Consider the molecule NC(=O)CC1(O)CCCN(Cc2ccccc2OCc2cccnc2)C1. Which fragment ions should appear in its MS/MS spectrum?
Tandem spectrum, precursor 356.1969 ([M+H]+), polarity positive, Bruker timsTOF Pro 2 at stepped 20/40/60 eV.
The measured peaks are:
(65.040) 2 C5H5+
(92.050) 62 C6H6N+
(154.066) 5 C11H8N+
(155.073) 3 C11H9N+
(167.074) 7 C12H9N+
(168.081) 4 C12H10N+
(170.097) 12 C12H12N+
(180.082) 3 C13H10N+
(183.069) 8 C12H9NO+
(196.076) 4 C13H10NO+
(198.092) 66 C13H12NO+
(202.123) 2 C13H16NO+
(338.187) 9 C20H24N3O2+
(356.198) 100 C20H26N3O3+
CCS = 179.7
